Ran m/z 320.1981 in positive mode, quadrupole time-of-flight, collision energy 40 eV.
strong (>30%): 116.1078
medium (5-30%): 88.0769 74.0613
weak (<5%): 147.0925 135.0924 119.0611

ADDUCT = [M+H]+
CANDIDATE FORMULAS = C14H26FN3O4 (+0.3 ppm), C10H25N9OS (+1.7 ppm), C17H25N3O3 (+3.9 ppm), C14H29N3O3S (-6.7 ppm); 18 CHNOPSFCl formulas within 10 ppm
FORMULA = C17H25N3O3
FRAGMENTS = 116.1078 C6H14NO+; 88.0769 C4H10NO+; 74.0613 C3H8NO+
SMILES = CCCN(CCO)CC(=O)N1c2ccccc2NC(=O)CC1C
